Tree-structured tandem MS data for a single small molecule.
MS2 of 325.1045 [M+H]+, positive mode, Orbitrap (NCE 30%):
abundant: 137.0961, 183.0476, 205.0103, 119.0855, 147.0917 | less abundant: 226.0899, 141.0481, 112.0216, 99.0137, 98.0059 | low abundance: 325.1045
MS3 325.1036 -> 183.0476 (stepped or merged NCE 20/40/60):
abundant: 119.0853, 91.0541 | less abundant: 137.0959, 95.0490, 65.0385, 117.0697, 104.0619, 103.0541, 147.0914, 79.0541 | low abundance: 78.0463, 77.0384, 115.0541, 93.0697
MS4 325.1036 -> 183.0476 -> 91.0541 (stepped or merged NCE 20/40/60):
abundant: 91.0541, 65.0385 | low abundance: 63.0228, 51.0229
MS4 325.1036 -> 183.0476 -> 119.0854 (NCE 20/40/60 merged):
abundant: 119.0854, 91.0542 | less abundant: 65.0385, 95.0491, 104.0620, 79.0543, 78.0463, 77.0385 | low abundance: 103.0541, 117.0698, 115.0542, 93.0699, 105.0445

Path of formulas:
C15H21N2O2S2+ -(C6H10N2S)-> C9H11O2S+ -(O2S)-> C9H11+
FORMULA	C15H20N2O2S2
SMILES	n1ccsc1CCN(C)S(=O)(=O)c1c(C)cc(C)cc1C
